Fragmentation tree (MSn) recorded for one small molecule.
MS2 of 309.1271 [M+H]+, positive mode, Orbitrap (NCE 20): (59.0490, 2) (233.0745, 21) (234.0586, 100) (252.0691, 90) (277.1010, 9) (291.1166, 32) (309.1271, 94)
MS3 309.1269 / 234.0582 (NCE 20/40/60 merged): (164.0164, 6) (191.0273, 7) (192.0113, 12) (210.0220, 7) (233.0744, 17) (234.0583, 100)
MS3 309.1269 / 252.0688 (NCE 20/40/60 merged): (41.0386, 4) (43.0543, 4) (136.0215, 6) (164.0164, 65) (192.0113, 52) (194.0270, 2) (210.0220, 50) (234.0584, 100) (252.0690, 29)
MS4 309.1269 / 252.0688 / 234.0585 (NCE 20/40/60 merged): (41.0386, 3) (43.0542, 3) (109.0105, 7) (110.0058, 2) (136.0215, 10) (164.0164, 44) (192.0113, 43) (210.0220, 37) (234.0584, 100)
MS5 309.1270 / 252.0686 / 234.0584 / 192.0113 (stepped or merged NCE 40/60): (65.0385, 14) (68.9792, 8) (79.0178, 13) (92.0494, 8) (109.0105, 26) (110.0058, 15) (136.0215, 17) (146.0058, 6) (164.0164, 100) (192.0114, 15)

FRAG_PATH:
C15H21N2O3S+, minus C3H9NO gives C12H12NO2S+
C15H21N2O3S+, minus C3H7N gives C12H14NO3S+, minus H2O gives C12H12NO2S+, minus C3H6 gives C9H6NO2S+
formula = C15H20N2O3S
smiles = CCCn1ccc2sc(C)c(C(=O)NCCOC)c2c1=O
name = N-(2-METHOXYETHYL)-2-METHYL-4-OXO-5-PROPYL-4H,5H-THIENO[3,2-C]PYRIDINE-3-CARBOXAMIDE
